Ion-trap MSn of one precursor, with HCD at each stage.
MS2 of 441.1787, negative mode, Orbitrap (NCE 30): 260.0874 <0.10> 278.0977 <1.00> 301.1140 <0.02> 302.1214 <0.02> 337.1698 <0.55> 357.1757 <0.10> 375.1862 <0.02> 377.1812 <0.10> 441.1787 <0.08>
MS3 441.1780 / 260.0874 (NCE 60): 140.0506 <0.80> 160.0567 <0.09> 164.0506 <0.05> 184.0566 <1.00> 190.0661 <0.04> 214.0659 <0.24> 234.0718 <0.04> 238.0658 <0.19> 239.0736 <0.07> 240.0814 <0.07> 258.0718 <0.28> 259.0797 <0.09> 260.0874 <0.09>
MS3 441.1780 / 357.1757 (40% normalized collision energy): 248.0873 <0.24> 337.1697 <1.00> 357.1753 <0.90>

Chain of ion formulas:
C25H24F3N2O2-, minus C7H13F2NO2 gives C18H11FN-
C25H24F3N2O2-, minus CH2F2O2 gives C24H22FN2-
Adduct	[M-H]-
Formula	C25H25F3N2O2
Smiles	CC1Cc2c([nH]c3ccccc23)C(c2c(F)cc(C=CC(=O)O)cc2F)N1CC(C)(C)F
